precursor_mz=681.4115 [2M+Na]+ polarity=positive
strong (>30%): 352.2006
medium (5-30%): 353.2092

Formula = C19H27N3O2
Instrument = Bruker timsTOF Pro 2
Collision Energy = 40 eV
Ccs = 247.6
